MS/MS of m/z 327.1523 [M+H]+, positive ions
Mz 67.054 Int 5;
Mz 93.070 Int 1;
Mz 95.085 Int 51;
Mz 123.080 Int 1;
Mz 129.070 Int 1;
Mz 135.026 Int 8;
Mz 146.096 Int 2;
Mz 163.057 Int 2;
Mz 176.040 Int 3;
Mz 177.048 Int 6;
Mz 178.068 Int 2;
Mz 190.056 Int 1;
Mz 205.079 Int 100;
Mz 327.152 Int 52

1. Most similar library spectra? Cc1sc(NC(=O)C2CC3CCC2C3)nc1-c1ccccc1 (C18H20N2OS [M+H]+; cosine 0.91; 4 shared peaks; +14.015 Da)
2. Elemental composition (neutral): C19H22N2OS
3. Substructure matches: amide, benzene ring, thiazole
4. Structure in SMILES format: CCc1ccc(-c2csc(NC(=O)C3CC4CCC3C4)n2)cc1
5. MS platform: Orbitrap ID-X
6. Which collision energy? stepped or merged NCE 20/30/60
